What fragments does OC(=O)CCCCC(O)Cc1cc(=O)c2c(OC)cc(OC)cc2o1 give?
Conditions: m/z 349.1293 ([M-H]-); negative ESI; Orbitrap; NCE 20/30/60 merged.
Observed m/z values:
59.014	100	C2H3O2-
349.126	52	C18H21O7-
289.106	7	C16H17O5-
275.091	6	C15H15O5-
41.003	4	C2HO-
217.050	3	C12H9O4-
287.127	3	C17H19O4-
138.032	2
